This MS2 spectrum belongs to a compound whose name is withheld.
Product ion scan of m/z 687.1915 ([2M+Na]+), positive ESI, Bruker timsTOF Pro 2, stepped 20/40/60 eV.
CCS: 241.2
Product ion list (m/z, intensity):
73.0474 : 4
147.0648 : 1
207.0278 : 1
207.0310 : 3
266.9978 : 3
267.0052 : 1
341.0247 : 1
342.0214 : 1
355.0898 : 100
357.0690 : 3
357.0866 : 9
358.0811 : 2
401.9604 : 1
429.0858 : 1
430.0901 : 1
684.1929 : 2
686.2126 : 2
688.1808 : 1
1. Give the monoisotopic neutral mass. 332.0995
2. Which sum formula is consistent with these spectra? C17H17FN2O2S
3. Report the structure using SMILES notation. O=C(Cc1ccccc1F)N1CCN(C(=O)c2ccsc2)CC1
4. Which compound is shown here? 2-(2-fluorophenyl)-1-[4-(thiophene-3-carbonyl)piperazin-1-yl]ethan-1-one
